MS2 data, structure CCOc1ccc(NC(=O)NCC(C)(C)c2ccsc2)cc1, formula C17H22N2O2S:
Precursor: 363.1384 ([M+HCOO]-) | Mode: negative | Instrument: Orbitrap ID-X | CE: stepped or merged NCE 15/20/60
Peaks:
317.1316 6 C17H21N2O2S-
136.0759 7 C8H10NO-
107.0370 16 C6H5NO-
44.9976 100
